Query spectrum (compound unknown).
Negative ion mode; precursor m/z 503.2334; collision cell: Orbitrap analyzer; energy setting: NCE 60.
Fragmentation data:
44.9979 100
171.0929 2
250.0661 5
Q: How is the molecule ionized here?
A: [M+HCOO]-
Q: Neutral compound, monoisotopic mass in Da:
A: 458.2352
Q: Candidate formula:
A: C24H34N4O3S
Q: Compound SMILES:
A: Cc1nn(-c2ccccc2)c(C)c1S(=O)(=O)N1CCC(C(=O)NC2CCCCCC2)CC1
